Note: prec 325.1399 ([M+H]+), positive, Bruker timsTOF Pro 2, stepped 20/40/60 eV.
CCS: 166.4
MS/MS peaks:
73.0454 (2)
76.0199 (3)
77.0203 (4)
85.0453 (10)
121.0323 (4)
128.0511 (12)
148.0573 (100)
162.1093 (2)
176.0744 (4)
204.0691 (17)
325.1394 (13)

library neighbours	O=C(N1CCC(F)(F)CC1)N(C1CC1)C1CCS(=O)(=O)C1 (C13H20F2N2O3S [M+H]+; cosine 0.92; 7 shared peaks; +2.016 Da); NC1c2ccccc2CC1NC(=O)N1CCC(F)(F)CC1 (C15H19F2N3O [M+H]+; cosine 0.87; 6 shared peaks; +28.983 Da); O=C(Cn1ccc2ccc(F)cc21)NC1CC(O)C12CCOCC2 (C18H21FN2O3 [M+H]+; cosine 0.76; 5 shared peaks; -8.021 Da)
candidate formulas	C13H22F2N2O3S (+2.2 ppm), C24H17F (+3.7 ppm), C14H25ClO6 (-4.1 ppm), C13H19F3N2O4 (+9.0 ppm); 49 CHNOPSFCl formulas within 10 ppm
formula	C13H22F2N2O3S
fragments	204.0691 C8H14NO3S+; 176.0744 C7H14NO2S+; 148.0573 C6H8F2NO+; 128.0511 C6H7FNO+; 121.0323 C4H9O2S+; 85.0453 C5H6F+; 77.0203 C3H3F2+
rdbe	3
smiles	CC(CS(C)(=O)=O)N(C(=O)N1CCC(F)(F)CC1)C1CC1
